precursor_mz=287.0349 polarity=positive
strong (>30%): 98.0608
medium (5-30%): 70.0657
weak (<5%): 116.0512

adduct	[M+H]+
formula	C12H12Cl2N2O2
fragments	98.0608 C5H8NO+; 70.0657 C4H8N+
smiles	Clc1cc(NC(=O)C2CCCC(=O)N2)ccc1Cl
instrument	Bruker timsTOF Pro 2
collision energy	40 eV
ccs	171.0
